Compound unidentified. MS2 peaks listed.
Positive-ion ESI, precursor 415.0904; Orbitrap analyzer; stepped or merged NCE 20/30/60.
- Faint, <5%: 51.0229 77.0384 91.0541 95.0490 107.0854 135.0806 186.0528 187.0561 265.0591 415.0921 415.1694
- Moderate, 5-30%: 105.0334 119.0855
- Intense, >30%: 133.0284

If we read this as [M+H]+, the neutral should be 415.0904 - 1.0073 = 414.0831 Da.
Elemental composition C21H13F3N2O4 (+0.9 ppm, RDBE 15), picked from 133 formulas within 5 ppm.
Candidate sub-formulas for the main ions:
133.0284 C8H5O2+, loss of C13H9F3N2O2
105.0334 C7H5O+, loss of C14H9F3N2O3; benzoyl
95.0490 C6H7O+, loss of C15H7F3N2O3
Candidate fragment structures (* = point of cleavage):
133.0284 *C1OC(=O)c2ccccc21
105.0334 *C(=O)c1ccccc1*
Is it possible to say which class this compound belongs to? Benzofurans / Benzofuranones
The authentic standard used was Talniflumate, C21H13F3N2O4, SMILES O=C1OC(OC(=O)c2cccnc2Nc2cccc(C(F)(F)F)c2)c2ccccc21.
